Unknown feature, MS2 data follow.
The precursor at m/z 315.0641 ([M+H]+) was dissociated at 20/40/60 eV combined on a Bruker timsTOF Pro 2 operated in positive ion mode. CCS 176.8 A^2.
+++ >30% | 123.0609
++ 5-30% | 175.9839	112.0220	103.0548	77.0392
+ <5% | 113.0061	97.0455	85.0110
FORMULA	C13H15FN2O2S2
RDBE	7
GROUPS	secondary amine; sulfonamide; benzene ring; thiophene; aryl fluoride
NAME	5-({[(4-fluoro-3-methylphenyl)methyl]amino}methyl)thiophene-2-sulfonamide
SMILES	c1cc(CNCc2ccc(F)c(C)c2)sc1S(N)(=O)=O
